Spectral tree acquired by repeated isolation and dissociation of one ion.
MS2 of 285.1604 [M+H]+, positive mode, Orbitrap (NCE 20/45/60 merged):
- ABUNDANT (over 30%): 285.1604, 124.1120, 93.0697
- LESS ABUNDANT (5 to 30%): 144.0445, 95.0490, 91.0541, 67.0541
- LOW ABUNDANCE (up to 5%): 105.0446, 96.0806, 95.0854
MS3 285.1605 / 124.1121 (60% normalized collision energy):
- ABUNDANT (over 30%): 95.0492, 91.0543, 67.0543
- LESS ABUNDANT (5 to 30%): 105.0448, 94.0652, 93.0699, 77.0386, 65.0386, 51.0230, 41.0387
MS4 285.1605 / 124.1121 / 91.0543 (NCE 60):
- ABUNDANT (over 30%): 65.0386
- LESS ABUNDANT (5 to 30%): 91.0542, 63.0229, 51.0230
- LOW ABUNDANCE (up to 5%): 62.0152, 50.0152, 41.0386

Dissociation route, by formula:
C17H21N2O2+, minus C9H7NO2 gives C8H14N+, minus CH7N gives C7H7+
Formula	C17H20N2O2
Class	Organoheterocyclic compounds > Indoles and derivatives > Indolecarboxylic acids and derivatives
Smiles	CN1C2CCC1CC(OC(=O)c1c[nH]c3ccccc13)C2
Name	tropisetron
